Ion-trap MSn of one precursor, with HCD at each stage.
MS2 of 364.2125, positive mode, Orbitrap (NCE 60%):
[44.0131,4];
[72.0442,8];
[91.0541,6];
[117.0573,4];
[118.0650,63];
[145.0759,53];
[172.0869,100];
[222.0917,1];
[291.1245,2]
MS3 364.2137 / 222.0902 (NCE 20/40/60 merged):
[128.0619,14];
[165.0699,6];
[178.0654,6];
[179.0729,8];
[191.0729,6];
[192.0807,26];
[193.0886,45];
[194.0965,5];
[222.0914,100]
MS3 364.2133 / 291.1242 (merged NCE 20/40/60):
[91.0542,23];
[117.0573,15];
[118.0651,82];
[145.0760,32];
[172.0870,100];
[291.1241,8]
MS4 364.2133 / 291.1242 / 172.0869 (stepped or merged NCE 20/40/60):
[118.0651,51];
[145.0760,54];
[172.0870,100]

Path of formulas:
C21H26N5O+, minus C6H14N4 gives C15H12NO+
C21H26N5O+, minus C4H11N gives C17H15N4O+, minus C7H5NO gives C10H10N3+
Q: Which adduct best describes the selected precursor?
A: [M+H]+
Q: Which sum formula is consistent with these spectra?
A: C21H25N5O
Q: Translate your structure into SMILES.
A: CCN(CC)C(=O)c1ccc(NCc2ccc(-n3cncn3)c(C)c2)cc1
